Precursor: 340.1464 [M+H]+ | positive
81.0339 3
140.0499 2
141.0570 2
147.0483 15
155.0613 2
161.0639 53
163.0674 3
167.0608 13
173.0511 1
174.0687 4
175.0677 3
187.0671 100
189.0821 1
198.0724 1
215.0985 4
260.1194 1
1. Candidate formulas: C11H20ClF2N7O (+1.6 ppm), C11H25N5O3S2 (-2.2 ppm), C19H18FN3O2 (+2.4 ppm), C13H20F3N3O4 (-4.3 ppm), C11H22FN5O4S (+4.3 ppm); 51 CHNOPSFCl formulas within 10 ppm
2. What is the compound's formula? C19H18FN3O2
3. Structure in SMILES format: c1(F)cccc2c(N3CCCC3C(=O)NCc3ccco3)ccnc12
4. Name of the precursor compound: 1-(8-fluoroquinolin-4-yl)-N-[(furan-2-yl)methyl]pyrrolidine-2-carboxamide
5. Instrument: Bruker timsTOF Pro 2
6. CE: 60 eV
7. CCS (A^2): 176.6
